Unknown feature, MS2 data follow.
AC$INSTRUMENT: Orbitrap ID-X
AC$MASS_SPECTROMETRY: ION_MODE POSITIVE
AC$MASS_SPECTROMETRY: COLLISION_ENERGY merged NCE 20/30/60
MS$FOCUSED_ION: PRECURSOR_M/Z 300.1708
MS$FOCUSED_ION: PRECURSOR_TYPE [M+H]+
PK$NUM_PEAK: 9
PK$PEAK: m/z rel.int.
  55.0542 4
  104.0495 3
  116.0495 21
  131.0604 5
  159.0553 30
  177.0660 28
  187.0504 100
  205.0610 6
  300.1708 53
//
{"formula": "C17H21N3O2", "smiles": "CC1CCCN(C(=O)c2cccc(-n3cc[nH]c3=O)c2)CC1"}
